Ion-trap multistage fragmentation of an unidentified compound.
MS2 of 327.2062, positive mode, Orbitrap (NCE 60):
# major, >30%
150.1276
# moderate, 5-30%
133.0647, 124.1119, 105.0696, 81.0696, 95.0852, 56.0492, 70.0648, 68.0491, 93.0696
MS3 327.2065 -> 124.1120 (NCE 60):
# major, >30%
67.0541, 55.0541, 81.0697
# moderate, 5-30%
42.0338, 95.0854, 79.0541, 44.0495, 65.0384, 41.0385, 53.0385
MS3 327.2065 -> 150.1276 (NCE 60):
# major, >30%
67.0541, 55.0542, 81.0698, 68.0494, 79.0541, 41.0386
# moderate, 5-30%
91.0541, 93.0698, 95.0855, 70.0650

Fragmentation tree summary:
C20H27N2O2+ -(C12H13NO2)-> C8H14N+
C20H27N2O2+ -(C10H11NO2)-> C10H16N+
Adduct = [M+H]+
Formula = C20H26N2O2
Smiles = O=C(C1CCc2ccccc2O1)N1CC(N2CC3CCCC3C2)C1
